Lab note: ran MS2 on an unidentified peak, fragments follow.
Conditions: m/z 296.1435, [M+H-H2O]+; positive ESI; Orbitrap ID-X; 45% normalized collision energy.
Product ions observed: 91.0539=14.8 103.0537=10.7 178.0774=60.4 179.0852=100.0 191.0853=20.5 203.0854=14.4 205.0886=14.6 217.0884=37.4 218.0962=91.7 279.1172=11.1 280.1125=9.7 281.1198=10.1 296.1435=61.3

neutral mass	313.1467
fragments	218.0962 C16H12N+, 179.0852 C14H11+, 178.0774 C14H10+
neutral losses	C6H6 (benzene) to 218.0962
formula	C22H19NO
rdbe	14
smiles	c1ccc2c(CC(O)(c3ccccc3)c3ccccc3)c[nH]c2c1
